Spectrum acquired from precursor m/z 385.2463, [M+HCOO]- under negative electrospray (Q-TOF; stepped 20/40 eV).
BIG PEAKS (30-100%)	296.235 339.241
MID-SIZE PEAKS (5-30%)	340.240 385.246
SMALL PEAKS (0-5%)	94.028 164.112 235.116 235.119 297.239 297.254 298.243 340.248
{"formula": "C17H32N4O3", "groups": "amide; tertiary amine; urea; morpholine", "name": "3-(carbamoylamino)-N-{[1-(2,2-dimethylmorpholin-4-yl)cyclohexyl]methyl}propanamide", "smiles": "CC1(C)CN(C2(CNC(=O)CCNC(N)=O)CCCCC2)CCO1"}
